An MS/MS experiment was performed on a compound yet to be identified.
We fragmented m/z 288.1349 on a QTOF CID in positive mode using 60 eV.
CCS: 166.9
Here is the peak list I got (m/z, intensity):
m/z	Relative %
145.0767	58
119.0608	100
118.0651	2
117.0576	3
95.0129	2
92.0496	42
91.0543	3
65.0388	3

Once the [M+H]+ adduct is accounted for, M = 288.1349 - 1.0073 = 287.1276 Da.
Elemental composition C15H17N3O3 (+2.2 ppm, RDBE 9), picked from 28 formulas within 10 ppm.
Reading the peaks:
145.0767 C9H9N2+, loss of C6H9NO3
119.0608 C7H7N2+, loss of C8H11NO3
92.0496 C6H6N+, loss of C9H12N2O3
Suggested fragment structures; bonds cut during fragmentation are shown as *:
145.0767 *Cc1cn2cccc(C)c2n1
119.0608 *c1cn2cccc(*)c2n1
The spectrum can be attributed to methyl 1-[({8-methylimidazo[1,2-a]pyridin-2-yl}methyl)carbamoyl]cyclopropane-1-carboxylate, C15H17N3O3, COC(=O)C1(C(=O)NCc2cn3cccc(C)c3n2)CC1.
